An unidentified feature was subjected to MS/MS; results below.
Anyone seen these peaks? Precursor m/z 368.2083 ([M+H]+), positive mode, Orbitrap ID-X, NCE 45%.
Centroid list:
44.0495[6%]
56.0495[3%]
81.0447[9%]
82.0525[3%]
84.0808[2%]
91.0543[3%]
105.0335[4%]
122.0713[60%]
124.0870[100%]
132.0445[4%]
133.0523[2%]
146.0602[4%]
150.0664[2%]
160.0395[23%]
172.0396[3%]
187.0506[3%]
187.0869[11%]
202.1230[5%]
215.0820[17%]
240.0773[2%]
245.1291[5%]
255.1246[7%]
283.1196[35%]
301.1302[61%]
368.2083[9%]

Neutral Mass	367.2008
Neutral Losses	C5H11N (piperidine) to 283.1196
Formula	C20H25N5O2
Smiles	O=C(NCc1ccc(C(=O)N2CCCCC2)cc1)N1CCn2cncc2C1
